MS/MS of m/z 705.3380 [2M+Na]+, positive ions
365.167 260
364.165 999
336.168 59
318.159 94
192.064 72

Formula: C19H23N3O3
Fragments: 336.168 C18H23N3NaO2+, 192.064 C8H11NNaO3+
Rdbe: 10
Name: 2-(3-hydroxy-2-oxoazepan-1-yl)-N-[2-(quinolin-8-yl)ethyl]acetamide
Smiles: O=C(CN1CCCCC(O)C1=O)NCCc1cccc2cccnc12
Instrument: Bruker timsTOF Pro 2
Collision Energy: 60 eV
Ccs: 261.5
